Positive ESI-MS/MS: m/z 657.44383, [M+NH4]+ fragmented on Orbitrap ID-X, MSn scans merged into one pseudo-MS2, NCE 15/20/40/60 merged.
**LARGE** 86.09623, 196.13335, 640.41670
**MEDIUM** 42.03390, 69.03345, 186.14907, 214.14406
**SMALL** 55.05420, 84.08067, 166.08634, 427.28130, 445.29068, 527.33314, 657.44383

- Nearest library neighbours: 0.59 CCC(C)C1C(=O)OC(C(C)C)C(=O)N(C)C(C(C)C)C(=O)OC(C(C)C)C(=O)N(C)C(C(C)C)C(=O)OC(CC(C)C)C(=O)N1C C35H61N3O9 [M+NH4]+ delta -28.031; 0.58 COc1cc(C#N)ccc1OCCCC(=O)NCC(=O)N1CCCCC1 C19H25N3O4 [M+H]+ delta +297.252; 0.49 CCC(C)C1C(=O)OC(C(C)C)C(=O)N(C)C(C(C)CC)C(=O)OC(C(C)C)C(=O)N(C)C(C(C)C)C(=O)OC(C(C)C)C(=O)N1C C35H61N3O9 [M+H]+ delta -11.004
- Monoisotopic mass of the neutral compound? 639.4095
- Assigned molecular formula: C33H57N3O9
- What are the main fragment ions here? 640.41670 C33H58N3O9+
- Total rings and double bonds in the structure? 7
- Assigned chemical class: Organic acids and derivatives > Peptidomimetics > Depsipeptides
- Title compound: Enniatin B
- Give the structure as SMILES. CC(C)C1OC(=O)C(C(C)C)N(C)C(=O)C(C(C)C)OC(=O)C(C(C)C)N(C)C(=O)C(C(C)C)OC(=O)C(C(C)C)N(C)C1=O
- Organism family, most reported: Nectriaceae
